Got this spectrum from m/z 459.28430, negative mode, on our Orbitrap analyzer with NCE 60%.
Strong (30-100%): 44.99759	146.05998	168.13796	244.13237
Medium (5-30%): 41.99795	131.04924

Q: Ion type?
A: [M+HCOO]-
Q: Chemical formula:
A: C25H38N2O3
Q: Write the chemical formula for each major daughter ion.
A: 244.13237 C15H18NO2-, 168.13796 C10H18NO-, 146.05998 C9H8NO-
Q: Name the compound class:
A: Organic acids and derivatives > Carboxylic acids and derivatives
Q: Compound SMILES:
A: CC(C)C1CCC(C(=O)NC(Cc2ccccc2)C(=O)NCC2CCOCC2)CC1
